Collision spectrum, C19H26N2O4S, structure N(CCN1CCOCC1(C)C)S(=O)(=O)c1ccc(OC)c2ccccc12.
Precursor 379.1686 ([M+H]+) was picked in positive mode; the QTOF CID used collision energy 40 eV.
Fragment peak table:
above 30% of base peak: 149.039 157.065 [C11H9O+] 173.060 221.028 [C11H9O3S+]
5-30%: 142.123 [C8H16NO+] 264.069 [C13H14NO3S+] 307.113 [C15H19N2O3S+] 379.169 [C19H27N2O4S+]
below 5%: 127.055 [C10H7+] 128.107 [C7H14NO+] 145.066 [C10H9O+] 205.033 [C11H9O2S+]
Ion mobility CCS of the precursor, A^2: 188.6
